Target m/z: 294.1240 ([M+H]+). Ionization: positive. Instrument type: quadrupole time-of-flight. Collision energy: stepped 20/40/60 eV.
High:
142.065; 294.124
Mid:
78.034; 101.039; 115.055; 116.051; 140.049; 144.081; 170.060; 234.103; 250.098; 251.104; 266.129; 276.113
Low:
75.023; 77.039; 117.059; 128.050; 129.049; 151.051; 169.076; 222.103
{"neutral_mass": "293.1164", "precursor_ion": "C17H16N3O2+", "neutral_losses": "H2O (water) to 276.113; CO (carbon monoxide) to 266.129", "diagnostic_ions": "77.039 = phenyl", "formula": "C17H15N3O2", "name": "N-(3-methoxypyridin-2-yl)-2-methylquinoline-4-carboxamide", "smiles": "n1cccc(OC)c1NC(=O)c1cc(C)nc2ccccc12"}
